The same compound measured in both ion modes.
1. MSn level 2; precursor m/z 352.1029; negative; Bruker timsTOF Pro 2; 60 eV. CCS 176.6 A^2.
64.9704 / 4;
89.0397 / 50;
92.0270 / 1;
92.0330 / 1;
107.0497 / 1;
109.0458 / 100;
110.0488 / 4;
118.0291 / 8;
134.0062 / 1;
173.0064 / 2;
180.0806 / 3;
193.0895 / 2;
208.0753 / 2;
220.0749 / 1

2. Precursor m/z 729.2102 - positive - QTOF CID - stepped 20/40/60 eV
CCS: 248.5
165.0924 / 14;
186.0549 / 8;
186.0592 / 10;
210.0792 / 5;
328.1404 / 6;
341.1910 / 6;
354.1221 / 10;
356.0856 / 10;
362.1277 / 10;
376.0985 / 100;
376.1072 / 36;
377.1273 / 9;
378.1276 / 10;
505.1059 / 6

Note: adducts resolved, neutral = 353.1102 from 352.1029 as [M-H]-; 353.1105 from 729.2102 as [2M+Na]+.
Q: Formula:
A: C17H20FNO4S
Q: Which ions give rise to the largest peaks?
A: from the [M-H]- precursor, 109.0458 C7H6F-, 89.0397 C7H5-, 64.9704 HO2S-
Q: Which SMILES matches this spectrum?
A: COCC(NS(=O)(=O)c1cccc(C)c1F)c1cccc(OC)c1
